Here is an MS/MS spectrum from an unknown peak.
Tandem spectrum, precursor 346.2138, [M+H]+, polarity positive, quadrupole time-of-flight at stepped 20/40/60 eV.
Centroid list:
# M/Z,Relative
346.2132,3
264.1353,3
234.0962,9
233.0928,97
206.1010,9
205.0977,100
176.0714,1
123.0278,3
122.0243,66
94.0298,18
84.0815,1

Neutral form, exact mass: 345.2052. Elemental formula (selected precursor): C19H28N3O3+. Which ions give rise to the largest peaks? 233.0928 C12H13N2O3+; 205.0977 C11H13N2O2+; 122.0243 C6H4NO2+; 94.0298 C5H4NO+. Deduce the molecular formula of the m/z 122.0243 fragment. C6H4NO2+. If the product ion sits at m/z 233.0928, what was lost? C7H15N. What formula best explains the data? C19H27N3O3. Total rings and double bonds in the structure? 8. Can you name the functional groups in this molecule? amide, pyridine, piperidine. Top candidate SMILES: CNC(=O)C1CCCCN1C(=O)c1ccnc(OC2CCCCC2)c1.
